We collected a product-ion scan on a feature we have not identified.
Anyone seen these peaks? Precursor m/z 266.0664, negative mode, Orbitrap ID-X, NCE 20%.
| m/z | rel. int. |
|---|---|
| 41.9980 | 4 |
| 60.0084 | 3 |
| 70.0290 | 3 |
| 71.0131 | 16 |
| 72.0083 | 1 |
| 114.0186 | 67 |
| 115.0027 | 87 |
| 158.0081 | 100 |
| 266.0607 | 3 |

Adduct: [M-H]-
Formula: C12H13NO6
Smiles: O=C(O)CC(NC(=O)OCc1ccccc1)C(=O)O
